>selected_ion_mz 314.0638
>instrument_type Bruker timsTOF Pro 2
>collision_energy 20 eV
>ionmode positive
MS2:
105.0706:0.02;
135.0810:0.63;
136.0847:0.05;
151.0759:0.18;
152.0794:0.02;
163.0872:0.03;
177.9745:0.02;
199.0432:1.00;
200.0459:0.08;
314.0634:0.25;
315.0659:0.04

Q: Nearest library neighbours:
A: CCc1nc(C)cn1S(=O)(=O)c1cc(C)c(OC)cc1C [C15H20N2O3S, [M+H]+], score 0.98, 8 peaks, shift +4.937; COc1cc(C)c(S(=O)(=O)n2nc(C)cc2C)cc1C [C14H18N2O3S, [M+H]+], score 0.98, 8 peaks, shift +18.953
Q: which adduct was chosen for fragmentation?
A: [M+H]+
Q: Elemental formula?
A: C12H15N3O3S2
Q: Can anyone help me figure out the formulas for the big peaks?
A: 199.0432 C9H11O3S+; 135.0810 C9H11O+
Q: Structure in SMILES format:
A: COc1cc(C)c(S(=O)(=O)Nc2nnc(C)s2)cc1C
Q: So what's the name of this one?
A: 4-methoxy-2,5-dimethyl-N-(5-methyl-1,3,4-thiadiazol-2-yl)benzene-1-sulfonamide
